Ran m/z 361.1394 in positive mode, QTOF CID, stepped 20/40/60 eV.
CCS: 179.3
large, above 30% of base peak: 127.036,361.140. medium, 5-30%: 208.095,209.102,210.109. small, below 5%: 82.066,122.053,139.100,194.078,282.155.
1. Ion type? [M+H]+
2. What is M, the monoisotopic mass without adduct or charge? 360.1319
3. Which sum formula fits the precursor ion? C16H23F2N2O3S+
4. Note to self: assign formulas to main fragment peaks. 210.109 C12H14F2N+, 208.095 C12H12F2N+, 139.100 C8H13NO+, 127.036 C7H5F2+
5. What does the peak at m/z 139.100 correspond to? C8H13NO+
6. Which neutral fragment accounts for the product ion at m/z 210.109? C4H9NO3S
7. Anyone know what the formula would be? C16H22F2N2O3S
8. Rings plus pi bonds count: 6
9. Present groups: amide, sulfone, tertiary amine, benzene ring, piperidine, aryl fluoride
10. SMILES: CC(C(=O)NC1CCCN(Cc2c(F)cccc2F)C1)S(C)(=O)=O
